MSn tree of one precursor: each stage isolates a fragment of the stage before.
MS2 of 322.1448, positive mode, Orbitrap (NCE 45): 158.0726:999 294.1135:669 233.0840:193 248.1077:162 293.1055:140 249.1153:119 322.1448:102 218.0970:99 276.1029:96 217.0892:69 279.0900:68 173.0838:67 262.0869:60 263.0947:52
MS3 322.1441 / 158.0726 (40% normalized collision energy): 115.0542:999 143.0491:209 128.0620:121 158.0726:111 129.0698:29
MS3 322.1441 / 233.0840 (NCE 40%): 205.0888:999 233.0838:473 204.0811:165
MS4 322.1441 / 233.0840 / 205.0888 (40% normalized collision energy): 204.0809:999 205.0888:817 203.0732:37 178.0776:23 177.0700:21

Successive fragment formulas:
C20H20NO3+, minus C9H10NO2 gives C11H10O+
C20H20NO3+, minus C4H9O2 gives C16H11NO+, minus CO gives C15H11N+
Q: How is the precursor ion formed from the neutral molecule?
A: [M+H]+
Q: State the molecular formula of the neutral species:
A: C20H19NO3
Q: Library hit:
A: CDC25B-IN-1
Q: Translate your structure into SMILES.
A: CCOC(=O)c1cccc(Nc2cc(OC)cc3ccccc23)c1
